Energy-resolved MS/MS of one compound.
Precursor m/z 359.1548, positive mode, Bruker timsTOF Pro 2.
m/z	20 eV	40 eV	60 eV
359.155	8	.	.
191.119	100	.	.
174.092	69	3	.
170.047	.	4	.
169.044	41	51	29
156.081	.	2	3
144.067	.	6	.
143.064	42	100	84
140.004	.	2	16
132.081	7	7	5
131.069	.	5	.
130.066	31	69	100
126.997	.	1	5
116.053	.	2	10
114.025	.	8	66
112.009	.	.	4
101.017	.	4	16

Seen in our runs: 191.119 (C11H15N2O+) tops the low-energy scan, 130.066 (C9H8N+) tops the high-energy scan.
{"adduct": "[M+H]+", "fragments": "191.119 C11H15N2O+; 174.092 C11H12NO+; 169.044 C7H9N2OS+; 143.064 C6H11N2S+; 140.004 C5H4N2OS+; 130.066 C9H8N+; 114.025 C4H6N2S+; 101.017 C3H5N2S+", "formula": "C18H22N4O2S", "name": "1-[1-hydroxy-3-(1H-indol-3-yl)propan-2-yl]-3-(5-propyl-1,3-thiazol-2-yl)urea", "smiles": "CCCc1cnc(NC(=O)NC(CO)Cc2c[nH]c3ccccc23)s1"}
